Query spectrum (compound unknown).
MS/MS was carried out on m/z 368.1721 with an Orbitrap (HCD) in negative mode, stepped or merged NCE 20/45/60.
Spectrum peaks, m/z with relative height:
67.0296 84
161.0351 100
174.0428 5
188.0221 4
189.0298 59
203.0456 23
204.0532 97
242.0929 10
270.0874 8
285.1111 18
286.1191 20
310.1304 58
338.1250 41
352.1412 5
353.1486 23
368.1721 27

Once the [M-H]- adduct is accounted for, M = 368.1721 + 1.0073 = 369.1794 Da.
Tolerance 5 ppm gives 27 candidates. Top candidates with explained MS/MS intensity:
C11H27N7O5S -0.2 ppm, 60%
C16H27ClF3N3O -0.3 ppm, 66%
C19H23N5O3 -1.9 ppm, 85%
C16H32FNO3S2 -3.8 ppm, 57%
Best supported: C19H23N5O3, mass error -1.9 ppm, RDBE 11.
Top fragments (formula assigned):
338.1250 C17H16N5O3-, loss of C2H6
310.1304 C16H16N5O2-, loss of C3H6O
189.0298 C9H5N2O3-, loss of C10H17N3
161.0351 C8H5N2O2-, loss of C11H17N3O
67.0296 C3H3N2-, loss of C16H19N3O3
Parts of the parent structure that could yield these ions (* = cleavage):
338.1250 *Oc1cc2nc(CN3CCCC(n4ccnc4)C3)[nH]c(=O)c2cc1O*
67.0296 *n1ccnc1
Formula C19H23N5O3 - structure COc1cc2nc(CN3CCCC(n4ccnc4)C3)[nH]c(=O)c2cc1OC.
